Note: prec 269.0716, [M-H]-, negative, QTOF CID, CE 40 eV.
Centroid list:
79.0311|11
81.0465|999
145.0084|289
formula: C10H14N4O3S
groups: sulfonamide, pyrazole
smiles: CC(C)c1cc(NS(=O)(=O)c2cnn(C)c2)no1
